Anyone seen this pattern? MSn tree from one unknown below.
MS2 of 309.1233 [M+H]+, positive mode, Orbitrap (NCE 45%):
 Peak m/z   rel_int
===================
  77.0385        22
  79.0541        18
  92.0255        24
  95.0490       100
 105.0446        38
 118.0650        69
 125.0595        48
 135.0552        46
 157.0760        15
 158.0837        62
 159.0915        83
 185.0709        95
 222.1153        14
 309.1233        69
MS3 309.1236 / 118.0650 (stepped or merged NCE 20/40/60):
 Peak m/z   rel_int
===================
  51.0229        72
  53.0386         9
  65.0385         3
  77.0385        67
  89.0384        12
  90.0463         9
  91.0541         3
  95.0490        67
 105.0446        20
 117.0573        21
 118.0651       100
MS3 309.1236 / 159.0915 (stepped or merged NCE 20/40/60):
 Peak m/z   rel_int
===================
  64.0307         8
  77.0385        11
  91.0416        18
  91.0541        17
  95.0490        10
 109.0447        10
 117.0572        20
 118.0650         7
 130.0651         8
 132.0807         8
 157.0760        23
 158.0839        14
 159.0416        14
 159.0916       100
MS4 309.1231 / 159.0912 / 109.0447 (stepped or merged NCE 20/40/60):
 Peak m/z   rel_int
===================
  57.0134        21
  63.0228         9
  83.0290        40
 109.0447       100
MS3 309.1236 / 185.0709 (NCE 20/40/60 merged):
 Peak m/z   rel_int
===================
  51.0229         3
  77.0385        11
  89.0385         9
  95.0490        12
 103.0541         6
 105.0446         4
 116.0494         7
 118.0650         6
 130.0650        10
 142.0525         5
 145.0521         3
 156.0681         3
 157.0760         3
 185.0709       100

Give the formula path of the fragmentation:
C18H17N2O3+, minus C8H6O3 gives C10H11N2+
C18H17N2O3+, minus C7H8O2 gives C11H9N2O+
- Proposed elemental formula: C18H16N2O3
- Candidate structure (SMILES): COc1ccc(OC(=O)c2cnn(-c3ccccc3)c2C)cc1
